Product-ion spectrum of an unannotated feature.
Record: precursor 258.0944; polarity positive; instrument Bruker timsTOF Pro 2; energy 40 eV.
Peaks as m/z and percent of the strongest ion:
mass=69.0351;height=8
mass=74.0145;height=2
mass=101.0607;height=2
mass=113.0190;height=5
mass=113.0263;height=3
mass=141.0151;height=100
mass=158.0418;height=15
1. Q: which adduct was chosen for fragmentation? [M+H]+
2. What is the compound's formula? C12H13F2NO3
3. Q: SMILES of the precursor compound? COC(=O)CC(C)NC(=O)c1c(F)cccc1F
